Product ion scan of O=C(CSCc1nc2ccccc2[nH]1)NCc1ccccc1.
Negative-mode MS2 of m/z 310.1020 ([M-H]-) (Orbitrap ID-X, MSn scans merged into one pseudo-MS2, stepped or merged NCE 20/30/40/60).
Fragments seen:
161.0176 (999, C8H5N2S-), 117.0459 (399, C7H5N2-), 57.9756 (192, CNS-), 134.0070 (145), 143.0614 (137), 131.0613 (88, C8H7N2-), 180.0487 (84, C9H10NOS-), 41.0144 (47)
